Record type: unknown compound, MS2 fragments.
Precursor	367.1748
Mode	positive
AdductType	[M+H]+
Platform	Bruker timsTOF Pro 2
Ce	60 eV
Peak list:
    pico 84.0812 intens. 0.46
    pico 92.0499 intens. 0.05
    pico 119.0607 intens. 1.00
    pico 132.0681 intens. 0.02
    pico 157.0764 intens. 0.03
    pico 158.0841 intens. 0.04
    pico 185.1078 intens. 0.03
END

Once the [M+H]+ adduct is accounted for, M = 367.1748 - 1.0073 = 366.1675 Da.
Of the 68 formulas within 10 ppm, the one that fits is C18H21F3N4O (+2.1 ppm, RDBE 9).
Sub-formulas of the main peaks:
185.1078 C12H13N2+, loss of C6H9F3N2O
158.0841 C10H10N2+, loss of C8H12F3N2O
119.0607 C7H7N2+, loss of C11H15F3N2O
92.0499 C6H6N+, loss of C12H16F3N3O
84.0812 C5H10N+, loss of C13H12F3N3O; tetrahydropyridinium (piperidine type)
Record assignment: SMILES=c12ccccc1[nH]c(C1CCCCN1C(=O)NC1CC(C(F)(F)F)C1)n2; formula=C18H21F3N4O
